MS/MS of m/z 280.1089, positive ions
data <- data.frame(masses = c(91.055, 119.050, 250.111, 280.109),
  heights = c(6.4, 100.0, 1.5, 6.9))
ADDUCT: [M+H]+
FORMULA: C16H13N3O2
PRECURSOR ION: C16H14N3O2+
FRAGMENTS: 119.050 C8H7O+; 91.055 C7H7+
NAME: 2-methyl-N-(4-phenyl-1,2,5-oxadiazol-3-yl)benzamide
SMILES: Cc1ccccc1C(=O)Nc1nonc1-c1ccccc1
INSTRUMENT: Bruker timsTOF Pro 2
COLLISION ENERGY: 20 eV
CCS: 160.9
